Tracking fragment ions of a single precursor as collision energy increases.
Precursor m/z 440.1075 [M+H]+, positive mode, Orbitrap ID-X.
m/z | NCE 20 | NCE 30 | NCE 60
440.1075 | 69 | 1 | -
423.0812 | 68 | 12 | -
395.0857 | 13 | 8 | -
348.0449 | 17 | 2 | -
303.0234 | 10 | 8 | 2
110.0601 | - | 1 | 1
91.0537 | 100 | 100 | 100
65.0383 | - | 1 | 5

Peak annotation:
423.0812 C21H20BrN4O+, 395.0857 C20H20BrN4+, 348.0449 C14H15BrN5O+, 91.0537 C7H7+
Formula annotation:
C21H22BrN5O
Please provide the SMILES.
NC(=O)C1CCN(c2nnc(-c3cccc(Br)c3)n2Cc2ccccc2)CC1
